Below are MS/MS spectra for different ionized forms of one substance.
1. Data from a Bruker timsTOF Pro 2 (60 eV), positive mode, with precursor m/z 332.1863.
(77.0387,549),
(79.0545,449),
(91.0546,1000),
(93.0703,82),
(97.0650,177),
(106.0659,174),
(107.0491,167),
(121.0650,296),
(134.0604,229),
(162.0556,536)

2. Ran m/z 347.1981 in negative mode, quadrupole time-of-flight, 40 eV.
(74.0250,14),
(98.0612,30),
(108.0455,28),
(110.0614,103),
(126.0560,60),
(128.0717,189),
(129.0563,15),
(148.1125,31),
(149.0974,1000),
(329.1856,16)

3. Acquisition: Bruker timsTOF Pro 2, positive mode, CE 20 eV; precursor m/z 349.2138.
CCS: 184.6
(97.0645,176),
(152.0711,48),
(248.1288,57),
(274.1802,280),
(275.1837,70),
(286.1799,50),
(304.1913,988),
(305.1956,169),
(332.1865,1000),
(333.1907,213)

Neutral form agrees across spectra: 348.2056 from 332.1863 as [M+H-NH3]+; 348.2054 from 347.1981 as [M-H]-; 348.2065 from 349.2138 as [M+H]+.
What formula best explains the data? C19H28N2O4. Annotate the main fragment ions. from the [M-H]- precursor, 149.0974 C10H13O-; 148.1125 C10H14N-; 128.0717 C6H10NO2-; 126.0560 C6H8NO2-; 110.0614 C6H8NO-. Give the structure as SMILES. CCC(C)c1ccccc1OCC(=O)NCC1(C(N)=O)CCOCC1.
